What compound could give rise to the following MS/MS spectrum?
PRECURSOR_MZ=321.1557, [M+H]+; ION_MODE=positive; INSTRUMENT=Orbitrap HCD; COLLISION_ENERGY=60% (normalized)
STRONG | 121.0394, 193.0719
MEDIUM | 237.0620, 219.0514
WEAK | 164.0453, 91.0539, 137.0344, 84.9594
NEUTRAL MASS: 320.1485
PRECURSOR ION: C15H21N4O4+
FRAGMENTS: 237.0620 C9H9N4O4+, 219.0514 C9H7N4O3+, 193.0719 C8H9N4O2+, 164.0453 C7H6N3O2+
FORMULA: C15H20N4O4
RDBE: 8
GROUPS: carbamate; pyridine
SMILES: CCOc1ccc(-c2noc(CNC(=O)OC(C)(C)C)n2)cn1
